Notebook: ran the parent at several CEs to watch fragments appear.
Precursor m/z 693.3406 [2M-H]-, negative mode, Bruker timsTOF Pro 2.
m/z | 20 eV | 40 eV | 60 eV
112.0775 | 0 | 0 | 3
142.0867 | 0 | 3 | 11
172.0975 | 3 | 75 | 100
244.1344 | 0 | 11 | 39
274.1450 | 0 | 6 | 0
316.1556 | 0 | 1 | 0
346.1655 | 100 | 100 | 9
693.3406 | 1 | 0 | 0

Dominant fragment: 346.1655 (C19H24NO5-) at low energy, 172.0975 (C8H14NO3-) at high energy.
formula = C19H25NO5
smiles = O=C(O)CCN(C(=O)CC1OCCc2ccccc21)C1CCOCC1
name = 3-[2-(3,4-dihydro-1H-2-benzopyran-1-yl)-N-(oxan-4-yl)acetamido]propanoic acid
